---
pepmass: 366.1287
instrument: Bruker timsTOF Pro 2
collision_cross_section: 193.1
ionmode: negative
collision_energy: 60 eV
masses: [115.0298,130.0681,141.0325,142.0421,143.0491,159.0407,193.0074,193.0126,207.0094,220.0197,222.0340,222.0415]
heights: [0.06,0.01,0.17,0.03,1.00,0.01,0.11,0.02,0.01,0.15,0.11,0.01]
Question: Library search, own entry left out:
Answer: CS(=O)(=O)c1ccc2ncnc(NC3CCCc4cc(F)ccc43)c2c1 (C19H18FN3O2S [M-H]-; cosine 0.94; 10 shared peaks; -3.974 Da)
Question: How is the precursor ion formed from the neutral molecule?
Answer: [M-H]-
Question: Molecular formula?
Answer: C20H21N3O2S
Question: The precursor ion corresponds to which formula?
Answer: C20H20N3O2S-
Question: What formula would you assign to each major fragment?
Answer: 222.0340 C9H8N3O2S-; 220.0197 C9H6N3O2S-; 193.0074 C8H5N2O2S-
Question: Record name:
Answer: 6-methanesulfonyl-N-(7-methyl-1,2,3,4-tetrahydronaphthalen-1-yl)quinazolin-4-amine
Question: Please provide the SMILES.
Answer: Cc1ccc2c(c1)C(Nc1ncnc3ccc(S(C)(=O)=O)cc13)CCC2
